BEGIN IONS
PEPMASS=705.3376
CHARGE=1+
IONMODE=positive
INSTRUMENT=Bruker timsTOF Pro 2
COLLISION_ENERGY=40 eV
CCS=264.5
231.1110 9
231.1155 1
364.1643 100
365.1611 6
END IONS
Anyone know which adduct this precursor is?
[2M+Na]+
Calculate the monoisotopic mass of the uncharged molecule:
341.1739
What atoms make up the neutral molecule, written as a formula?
C19H23N3O3
Peak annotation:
364.1643 C19H23N3NaO3+; 231.1110 C11H16N2NaO2+
Structure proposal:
Cc1ccc(NC(=O)N2CCC(NC(=O)c3ccc(C)o3)CC2)cc1
Which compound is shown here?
4-(5-methylfuran-2-amido)-N-(4-methylphenyl)piperidine-1-carboxamide
